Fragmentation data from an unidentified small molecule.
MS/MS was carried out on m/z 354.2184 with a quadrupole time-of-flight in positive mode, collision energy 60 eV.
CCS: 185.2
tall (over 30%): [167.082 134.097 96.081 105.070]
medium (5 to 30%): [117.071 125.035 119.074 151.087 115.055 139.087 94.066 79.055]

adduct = [M+H]+
neutral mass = 353.2103
precursor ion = C21H28N3O2+
fragments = 167.082 C8H11N2O2+, 151.087 C8H11N2O+, 134.097 C9H12N+, 125.035 C5H5N2O2+, 119.074 C8H9N+, 117.071 C9H9+, 105.070 C8H9+, 96.081 C6H10N+
formula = C21H27N3O2
rdbe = 10
groups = imide; tertiary amine; urea; benzene ring; piperidine
smiles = CC(C)(CN1C(=O)N2CCCC3CC32C1=O)N1CCc2ccccc2C1
